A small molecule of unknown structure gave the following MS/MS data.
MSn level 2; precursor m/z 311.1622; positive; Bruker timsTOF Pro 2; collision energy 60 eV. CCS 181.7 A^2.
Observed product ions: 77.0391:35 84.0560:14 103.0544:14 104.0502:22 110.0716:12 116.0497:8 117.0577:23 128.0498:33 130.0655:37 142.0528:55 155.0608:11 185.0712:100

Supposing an [M+H]+ ion, M works out to 311.1622 - 1.0073 = 310.1549 Da.
10 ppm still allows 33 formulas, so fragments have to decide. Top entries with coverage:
C13H19FN6O2 -1.4 ppm, 69%
C16H18N6O +2.3 ppm, 100%
C14H23N4O2P -3.0 ppm, 69%
C13H22N6OS -8.6 ppm, 69%
C16H18N6O is favoured by the fragmentation data (+2.3 ppm; RDBE 11).
Consistent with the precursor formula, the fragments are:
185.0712 C11H9N2O+, loss of C5H10N4
142.0528 C9H6N2+, loss of C7H13N4O
128.0498 C9H6N+, loss of C7H13N5O
84.0560 C3H6N3+, loss of C13H13N3O
77.0391 C6H5+, loss of C10H14N6O; phenyl
Q: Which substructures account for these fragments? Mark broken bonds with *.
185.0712 *C(=O)c1nn(-c2ccccc2)cc1C
142.0528 *c1cn(-c2ccccc2)nc1*
84.0560 *c1nncn1C
77.0391 *c1ccccc1
Pretty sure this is c1cccc(-n2cc(C)c(C(=O)NC(C)c3nncn3C)n2)c1 - formula checks out as C16H18N6O.
